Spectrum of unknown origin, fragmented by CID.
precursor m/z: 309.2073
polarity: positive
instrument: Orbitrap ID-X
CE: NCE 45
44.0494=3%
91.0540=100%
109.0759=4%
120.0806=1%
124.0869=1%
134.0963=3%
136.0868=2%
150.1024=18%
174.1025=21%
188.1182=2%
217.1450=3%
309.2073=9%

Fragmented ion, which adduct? [M+H]+. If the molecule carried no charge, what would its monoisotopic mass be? 308.2001. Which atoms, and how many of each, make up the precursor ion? C19H25N4+. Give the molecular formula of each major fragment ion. 174.1025 C10H12N3+; 150.1024 C8H12N3+; 91.0540 C7H7+. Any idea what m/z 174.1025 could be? C10H12N3+. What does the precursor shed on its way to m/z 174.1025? C9H13N. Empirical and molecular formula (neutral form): C19H24N4. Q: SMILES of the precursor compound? Cc1cc(C)nc(N2CC3CN(Cc4ccccc4)CC3C2)n1.
